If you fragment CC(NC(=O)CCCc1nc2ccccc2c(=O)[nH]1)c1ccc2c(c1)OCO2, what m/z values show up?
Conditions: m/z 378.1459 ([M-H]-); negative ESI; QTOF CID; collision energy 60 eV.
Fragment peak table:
171.057 47 C10H7N2O-
159.057 100 C9H7N2O-
141.046 5 C9H5N2-
119.050 3 C8H7O-
117.046 4 C7H5N2-
91.021 3 C6H3O-
Collision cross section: 193.5
